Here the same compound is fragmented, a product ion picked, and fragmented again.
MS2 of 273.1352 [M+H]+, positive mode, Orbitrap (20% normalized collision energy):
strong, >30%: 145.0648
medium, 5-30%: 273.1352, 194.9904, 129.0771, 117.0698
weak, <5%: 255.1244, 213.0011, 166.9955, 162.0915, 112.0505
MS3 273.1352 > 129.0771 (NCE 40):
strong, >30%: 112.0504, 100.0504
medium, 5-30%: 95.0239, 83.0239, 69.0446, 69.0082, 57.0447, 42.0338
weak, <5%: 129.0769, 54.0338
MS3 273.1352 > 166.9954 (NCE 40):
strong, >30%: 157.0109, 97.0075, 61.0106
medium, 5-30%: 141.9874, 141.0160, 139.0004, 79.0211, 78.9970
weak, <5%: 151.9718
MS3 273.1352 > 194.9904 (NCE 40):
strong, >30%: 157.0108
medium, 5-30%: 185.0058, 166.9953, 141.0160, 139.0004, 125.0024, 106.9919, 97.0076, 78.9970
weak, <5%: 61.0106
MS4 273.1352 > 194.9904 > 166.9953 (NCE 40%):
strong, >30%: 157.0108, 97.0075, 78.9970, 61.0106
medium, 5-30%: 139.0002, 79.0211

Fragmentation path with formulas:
C14H17N4O2+ -(C10H8O)-> C4H9N4O+
Question: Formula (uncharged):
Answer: C14H16N4O2
Question: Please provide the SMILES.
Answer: O=C(NCCc1n[nH]c(=O)[nH]1)C1CC1c1ccccc1
